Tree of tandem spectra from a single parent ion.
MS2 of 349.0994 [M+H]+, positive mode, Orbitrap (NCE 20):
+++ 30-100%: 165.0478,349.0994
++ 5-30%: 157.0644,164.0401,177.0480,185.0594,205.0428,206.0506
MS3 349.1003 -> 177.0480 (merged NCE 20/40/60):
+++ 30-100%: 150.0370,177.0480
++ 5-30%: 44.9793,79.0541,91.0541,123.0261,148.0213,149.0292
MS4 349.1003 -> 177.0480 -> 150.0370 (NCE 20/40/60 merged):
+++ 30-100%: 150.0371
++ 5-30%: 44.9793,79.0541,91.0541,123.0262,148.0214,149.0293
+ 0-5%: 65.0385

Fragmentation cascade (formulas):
C20H17N2O2S+ -(C11H8O2)-> C9H9N2S+ -(CHN)-> C8H8NS+
Identify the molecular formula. C20H16N2O2S. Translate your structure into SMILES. Cc1ccc2nc(NC(=O)COc3cccc4ccccc34)sc2c1.
